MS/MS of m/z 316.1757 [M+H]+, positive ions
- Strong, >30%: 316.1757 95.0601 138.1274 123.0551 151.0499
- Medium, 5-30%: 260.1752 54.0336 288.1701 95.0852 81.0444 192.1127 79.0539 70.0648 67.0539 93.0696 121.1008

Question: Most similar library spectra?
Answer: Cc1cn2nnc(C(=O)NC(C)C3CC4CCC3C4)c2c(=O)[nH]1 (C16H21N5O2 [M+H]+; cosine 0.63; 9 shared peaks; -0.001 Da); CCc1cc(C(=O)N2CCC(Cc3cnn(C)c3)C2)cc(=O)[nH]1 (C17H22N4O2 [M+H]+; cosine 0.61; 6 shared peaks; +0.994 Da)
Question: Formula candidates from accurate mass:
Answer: C11H21F4N5O (+0.6 ppm), C16H29NOS2 (-2.0 ppm), C12H26FNO7 (-2.9 ppm), C10H26ClN5O4 (+3.5 ppm), C16H21N5O2 (-3.5 ppm); 13 CHNOPSFCl formulas within 5 ppm
Question: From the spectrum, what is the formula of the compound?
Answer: C16H21N5O2
Question: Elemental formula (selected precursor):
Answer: C16H22N5O2+
Question: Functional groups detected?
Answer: amide, pyrrolidine
Question: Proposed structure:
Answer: Cc1cn2nnc(C(=O)N3CCCC3C3CCCC3)c2c(=O)[nH]1
Question: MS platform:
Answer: Orbitrap ID-X
Question: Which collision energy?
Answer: stepped or merged NCE 15/20/60
